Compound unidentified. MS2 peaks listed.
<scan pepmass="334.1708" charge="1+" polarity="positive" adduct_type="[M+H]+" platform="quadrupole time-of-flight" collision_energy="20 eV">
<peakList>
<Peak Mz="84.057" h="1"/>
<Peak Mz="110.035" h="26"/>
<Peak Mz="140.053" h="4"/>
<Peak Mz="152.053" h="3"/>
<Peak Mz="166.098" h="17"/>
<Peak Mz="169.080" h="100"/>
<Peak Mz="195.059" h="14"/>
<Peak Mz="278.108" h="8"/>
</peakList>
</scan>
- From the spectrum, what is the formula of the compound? C16H23N5OS
- Predicted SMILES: CC(C)(C)n1nccc1NC(=O)NCCc1nc2c(s1)CCC2
